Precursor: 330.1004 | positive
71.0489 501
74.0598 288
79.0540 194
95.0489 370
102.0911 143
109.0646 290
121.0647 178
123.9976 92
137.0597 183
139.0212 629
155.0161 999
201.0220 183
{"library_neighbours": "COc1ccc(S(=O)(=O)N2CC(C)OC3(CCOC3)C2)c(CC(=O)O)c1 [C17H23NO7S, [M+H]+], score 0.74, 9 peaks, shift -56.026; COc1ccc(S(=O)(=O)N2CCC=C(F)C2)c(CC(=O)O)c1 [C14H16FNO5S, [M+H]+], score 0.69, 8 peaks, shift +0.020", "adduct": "[M+H]+", "formula": "C14H19NO6S", "fragments": "201.0220 C8H9O4S+; 155.0161 C7H7O2S+; 139.0212 C7H7OS+; 137.0597 C8H9O2+; 109.0646 C7H9O+; 79.0540 C6H7+; 74.0598 C3H8NO+; 71.0489 C4H7O+", "rdbe": "6", "groups": "carboxylic acid; methoxy; sulfonamide; benzene ring", "smiles": "C(C(=O)O)c1cc(OC)ccc1S(=O)(=O)N(C)C1CCOC1", "instrument": "Orbitrap ID-X", "collision_energy": "NCE 60"}
